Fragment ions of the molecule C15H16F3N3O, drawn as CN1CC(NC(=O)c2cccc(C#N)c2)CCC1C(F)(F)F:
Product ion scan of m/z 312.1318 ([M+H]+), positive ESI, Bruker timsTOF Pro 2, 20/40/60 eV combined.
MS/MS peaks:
<moz>82.0654 96.0811 97.0887 102.0339 112.0372 138.0531 166.0849 312.1324</moz>
<ab>3 3 3 2 3 6 100 61</ab>
CCS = 172.4
